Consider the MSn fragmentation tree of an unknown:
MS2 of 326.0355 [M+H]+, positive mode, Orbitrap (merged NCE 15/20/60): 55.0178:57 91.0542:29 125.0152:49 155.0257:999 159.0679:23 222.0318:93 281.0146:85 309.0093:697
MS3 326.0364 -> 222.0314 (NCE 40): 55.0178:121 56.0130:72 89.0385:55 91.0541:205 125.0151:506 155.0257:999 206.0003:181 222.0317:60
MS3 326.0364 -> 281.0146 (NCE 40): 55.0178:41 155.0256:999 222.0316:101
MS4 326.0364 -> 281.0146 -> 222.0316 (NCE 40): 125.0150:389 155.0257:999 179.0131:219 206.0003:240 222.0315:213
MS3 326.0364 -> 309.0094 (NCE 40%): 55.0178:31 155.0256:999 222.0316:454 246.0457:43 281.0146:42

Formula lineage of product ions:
C13H13ClN3O3S+ -(CH3NO)-> C12H10ClN2O2S+ -(CHNS)-> C11H9ClNO2+
C13H13ClN3O3S+ -(H3N)-> C13H10ClN2O3S+
- what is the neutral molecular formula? C13H12ClN3O3S
- Predicted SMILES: COc1ccc(Cl)cc1-c1cc(=O)[nH]c(=S)n1CC(N)=O
